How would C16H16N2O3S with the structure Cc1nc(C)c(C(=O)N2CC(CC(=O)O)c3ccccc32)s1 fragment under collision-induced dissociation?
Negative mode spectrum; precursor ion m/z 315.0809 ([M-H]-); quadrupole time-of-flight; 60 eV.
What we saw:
strong (>30%): 70.9969
medium (5-30%): 130.0657 [C9H8N-] 116.0504 [C8H6N-] 112.0220 [C5H6NS-]
weak (<5%): 228.0482 [C13H10NOS-]
